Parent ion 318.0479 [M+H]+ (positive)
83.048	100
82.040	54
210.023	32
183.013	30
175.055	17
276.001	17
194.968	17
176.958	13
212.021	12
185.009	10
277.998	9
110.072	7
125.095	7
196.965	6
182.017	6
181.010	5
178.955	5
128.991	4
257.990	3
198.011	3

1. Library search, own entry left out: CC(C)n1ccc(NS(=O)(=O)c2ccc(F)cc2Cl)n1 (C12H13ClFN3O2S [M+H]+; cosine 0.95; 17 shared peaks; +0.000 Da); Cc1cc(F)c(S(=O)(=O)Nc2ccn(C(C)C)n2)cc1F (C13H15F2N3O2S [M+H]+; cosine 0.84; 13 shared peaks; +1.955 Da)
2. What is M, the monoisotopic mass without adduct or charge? 317.0401
3. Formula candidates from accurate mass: C12H13ClFN3O2S (+1.6 ppm), C18H8FN3S (-5.3 ppm), C11H11NO10 (+7.3 ppm); 70 CHNOPSFCl formulas within 10 ppm
4. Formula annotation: C12H13ClFN3O2S
5. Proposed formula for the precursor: C12H14ClFN3O2S+
6. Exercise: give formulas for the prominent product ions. 276.001 C9H8ClFN3O2S+, 257.990 C9H6ClFN3OS+, 194.968 C6H5ClFO2S+, 176.958 C6H3ClFOS+, 128.991 C6H3ClF+, 82.040 C3H4N3+
7. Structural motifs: sulfonamide; benzene ring; pyrazole; aryl fluoride; aryl chloride
8. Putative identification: 3-chloro-2-fluoro-N-[1-(propan-2-yl)-1H-pyrazol-3-yl]benzene-1-sulfonamide
9. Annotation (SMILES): CC(C)n1ccc(NS(=O)(=O)c2cccc(Cl)c2F)n1
10. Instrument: Bruker timsTOF Pro 2
11. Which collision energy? 40 eV
12. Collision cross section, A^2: 164.6
